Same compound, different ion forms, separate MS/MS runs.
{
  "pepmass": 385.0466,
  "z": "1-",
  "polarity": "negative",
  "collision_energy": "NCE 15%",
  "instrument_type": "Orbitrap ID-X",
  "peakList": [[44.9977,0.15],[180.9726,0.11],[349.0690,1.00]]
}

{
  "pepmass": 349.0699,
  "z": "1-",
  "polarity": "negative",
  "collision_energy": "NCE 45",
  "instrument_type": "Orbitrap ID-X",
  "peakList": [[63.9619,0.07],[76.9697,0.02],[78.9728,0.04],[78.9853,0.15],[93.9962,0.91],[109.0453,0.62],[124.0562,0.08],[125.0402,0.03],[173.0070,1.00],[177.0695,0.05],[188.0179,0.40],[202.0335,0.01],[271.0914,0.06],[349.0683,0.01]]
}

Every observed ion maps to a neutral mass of 350.0772 from 385.0466 as [M+Cl]-; 350.0772 from 349.0699 as [M-H]-.
Question: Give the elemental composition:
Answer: C13H19FN2O4S2
Question: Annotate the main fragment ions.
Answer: from the [M-H]- precursor, 271.0914 C12H16FN2O2S-, 109.0453 C7H6F-, 93.9962 CH4NO2S-, 78.9853 CH3O2S-, 63.9619 O2S-
Question: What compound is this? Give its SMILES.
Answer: Cc1ccc(S(=O)(=O)N2CCCC(NS(C)(=O)=O)C2)cc1F
